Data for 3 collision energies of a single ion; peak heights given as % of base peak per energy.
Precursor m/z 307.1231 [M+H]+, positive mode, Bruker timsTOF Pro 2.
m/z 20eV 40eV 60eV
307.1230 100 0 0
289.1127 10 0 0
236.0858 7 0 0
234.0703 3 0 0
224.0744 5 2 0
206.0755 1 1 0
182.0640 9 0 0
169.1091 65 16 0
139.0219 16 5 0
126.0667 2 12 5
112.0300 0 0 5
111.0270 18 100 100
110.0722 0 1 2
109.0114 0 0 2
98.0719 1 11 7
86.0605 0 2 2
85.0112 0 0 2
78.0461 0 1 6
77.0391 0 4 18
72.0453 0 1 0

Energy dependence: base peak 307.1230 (C14H19N4O2S+) at low CE -> 111.0270 (C6H7S+) at high CE.
1. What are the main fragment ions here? 289.1127 C14H17N4OS+, 169.1091 C7H13N4O+, 139.0219 C7H7OS+, 126.0667 C5H8N3O+, 111.0270 C6H7S+, 98.0719 C4H8N3+
2. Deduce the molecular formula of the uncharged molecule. C14H18N4O2S
3. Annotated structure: Cc1n[nH]c(C2CN(C(=O)C(C)c3cccs3)CCO2)n1
4. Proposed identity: 1-[2-(3-methyl-1H-1,2,4-triazol-5-yl)morpholin-4-yl]-2-(thiophen-2-yl)propan-1-one
